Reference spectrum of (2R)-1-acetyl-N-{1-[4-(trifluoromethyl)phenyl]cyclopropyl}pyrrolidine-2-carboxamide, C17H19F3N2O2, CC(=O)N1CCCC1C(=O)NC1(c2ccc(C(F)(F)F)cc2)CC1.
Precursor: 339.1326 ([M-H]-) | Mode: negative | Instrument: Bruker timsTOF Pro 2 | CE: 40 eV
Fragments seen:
{"mz_array": [110.061,126.092,138.054,145.028,170.022,180.062,198.054,200.070,208.059,212.033,225.040,227.057,277.117,279.111,295.106,297.122],
 "intensity_array": [136,110,24,1000,80,314,75,289,31,82,74,134,506,76,492,427],
 "label": ["C6H8NO-","C7H12NO-","","C7H4F3-","C8H3F3N-","C10H8F2N-","C10H7F3N-","C10H9F3N-","","C10H5F3NO-","C11H6F3NO-","C11H8F3NO-","","C15H14F3N2-","C15H14F3N2O-","C15H16F3N2O-"]}
